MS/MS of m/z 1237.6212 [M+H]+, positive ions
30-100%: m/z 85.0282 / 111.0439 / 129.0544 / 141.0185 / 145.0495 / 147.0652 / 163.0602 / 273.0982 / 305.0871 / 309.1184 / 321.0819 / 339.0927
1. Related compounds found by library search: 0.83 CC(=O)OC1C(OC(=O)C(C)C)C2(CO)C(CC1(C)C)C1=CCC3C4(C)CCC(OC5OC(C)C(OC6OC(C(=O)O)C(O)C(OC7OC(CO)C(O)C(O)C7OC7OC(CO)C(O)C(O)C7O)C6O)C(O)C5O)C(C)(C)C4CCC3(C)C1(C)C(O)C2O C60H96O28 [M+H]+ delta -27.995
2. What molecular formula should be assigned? C59H96O27
3. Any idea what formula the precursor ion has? C59H97O27+
4. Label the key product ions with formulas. 321.0819 C12H17O10+, 309.1184 C12H21O9+, 305.0871 C12H17O9+, 163.0602 C6H11O5+, 147.0652 C6H11O4+, 145.0495 C6H9O4+, 129.0544 C6H9O3+, 85.0282 C4H5O2+
5. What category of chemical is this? Lipids and lipid-like molecules > Prenol lipids > Terpene glycosides
6. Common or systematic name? Primulic acid 2
7. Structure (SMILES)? CC1OC(OC2C(OC3C(O)C(C(=O)O)OC(OC4CCC5(C)C(CCC6(C)C5CCC57OCC8(CCC(C)(C)CC85)C(O)CC67C)C4(C)C)C3OC3OC(CO)C(OC4OCC(O)C(O)C4O)C(O)C3O)OC(CO)C(O)C2O)C(O)C(O)C1O
8. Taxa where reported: Primula veris
9. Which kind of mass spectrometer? Orbitrap ID-X
10. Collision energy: NCE 20
